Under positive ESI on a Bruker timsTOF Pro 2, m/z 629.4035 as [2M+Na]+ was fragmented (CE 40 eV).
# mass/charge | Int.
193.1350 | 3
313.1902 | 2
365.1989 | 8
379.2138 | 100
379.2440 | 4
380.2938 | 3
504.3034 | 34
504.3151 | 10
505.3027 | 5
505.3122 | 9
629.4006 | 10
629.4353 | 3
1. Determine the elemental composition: C16H25N5O
2. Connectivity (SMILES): Cc1nc2ncnn2c(NC2CCOC(CC(C)C)C2)c1C
